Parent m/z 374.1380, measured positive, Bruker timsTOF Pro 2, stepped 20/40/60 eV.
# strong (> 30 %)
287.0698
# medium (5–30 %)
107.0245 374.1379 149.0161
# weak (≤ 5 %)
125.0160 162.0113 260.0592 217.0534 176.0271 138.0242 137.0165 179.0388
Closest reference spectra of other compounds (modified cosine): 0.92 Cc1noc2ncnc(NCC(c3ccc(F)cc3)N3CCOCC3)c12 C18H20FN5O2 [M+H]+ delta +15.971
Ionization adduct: [M+H]+
Candidate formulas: C18H20ClN5O2 (+0.5 ppm), C11H22F3N7S2 (-6.2 ppm), C18H25ClFNO2S (+7.7 ppm); 92 CHNOPSFCl formulas within 10 ppm
What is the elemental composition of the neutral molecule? C18H20ClN5O2
Precursor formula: C18H21ClN5O2+
Product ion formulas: 287.0698 C14H12ClN4O+; 162.0113 C9H5ClN+; 149.0161 C9H6Cl+; 125.0160 C7H6Cl+
Q: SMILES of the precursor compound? Cc1noc2ncnc(NCC(c3cccc(Cl)c3)N3CCOCC3)c12
